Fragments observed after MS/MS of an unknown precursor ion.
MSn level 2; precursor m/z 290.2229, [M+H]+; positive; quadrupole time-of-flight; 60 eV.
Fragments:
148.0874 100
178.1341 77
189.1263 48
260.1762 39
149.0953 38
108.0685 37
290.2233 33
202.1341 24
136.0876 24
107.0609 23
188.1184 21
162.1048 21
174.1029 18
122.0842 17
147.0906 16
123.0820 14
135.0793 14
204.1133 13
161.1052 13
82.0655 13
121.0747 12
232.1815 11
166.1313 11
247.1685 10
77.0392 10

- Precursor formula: C17H28N3O+
- Note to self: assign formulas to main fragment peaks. 260.1762 C15H22N3O+, 202.1341 C12H16N3+, 188.1184 C11H14N3+, 178.1341 C10H16N3+, 148.0874 C8H10N3+, 136.0876 C7H10N3+, 108.0685 C6H8N2+, 107.0609 C6H7N2+
- Deduce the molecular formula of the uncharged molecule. C17H27N3O
- What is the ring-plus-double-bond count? 6
- Enter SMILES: CCCCc1nc(C)cc(N2CCC3(CCCOC3)C2)n1
